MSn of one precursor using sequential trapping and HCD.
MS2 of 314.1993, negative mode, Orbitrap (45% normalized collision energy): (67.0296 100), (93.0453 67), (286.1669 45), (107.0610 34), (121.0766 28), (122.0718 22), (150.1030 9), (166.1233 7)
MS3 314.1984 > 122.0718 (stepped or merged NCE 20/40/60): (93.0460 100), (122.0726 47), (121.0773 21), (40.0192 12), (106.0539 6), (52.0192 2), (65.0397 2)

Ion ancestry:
C17H24N5O- -(C11H16N2O)-> C6H8N3-
Question: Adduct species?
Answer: [M-H]-
Question: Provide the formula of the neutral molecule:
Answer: C17H25N5O
Question: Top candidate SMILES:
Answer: OC1CC(Cn2cccn2)CC1NCc1cc(C2CCC2)[nH]n1
